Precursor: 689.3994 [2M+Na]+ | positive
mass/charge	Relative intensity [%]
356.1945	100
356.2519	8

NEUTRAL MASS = 333.2052
FORMULA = C18H27N3O3
FRAGMENTS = 356.1945 C18H27N3NaO3+
INSTRUMENT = Bruker timsTOF Pro 2
COLLISION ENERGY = 60 eV
CCS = 255.2
